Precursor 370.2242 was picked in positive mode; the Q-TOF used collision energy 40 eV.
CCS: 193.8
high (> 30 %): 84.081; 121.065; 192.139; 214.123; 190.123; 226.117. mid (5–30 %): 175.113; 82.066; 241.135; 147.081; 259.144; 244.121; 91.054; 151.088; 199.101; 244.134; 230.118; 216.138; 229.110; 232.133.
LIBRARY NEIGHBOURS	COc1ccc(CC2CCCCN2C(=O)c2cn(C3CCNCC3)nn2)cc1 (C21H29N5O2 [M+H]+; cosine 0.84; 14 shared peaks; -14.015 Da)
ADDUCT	[M+H]+
NEUTRAL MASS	369.2165
FORMULA	C20H27N5O2
FRAGMENTS	192.139 C12H18NO+, 190.123 C12H16NO+, 175.113 C12H15O+, 147.081 C10H11O+, 121.065 C8H9O+, 91.054 C7H7+, 84.081 C5H10N+, 82.066 C5H8N+
RDBE	10
SMILES	COc1ccccc1CC1CCCN1C(=O)c1cn(C2CCNCC2)nn1
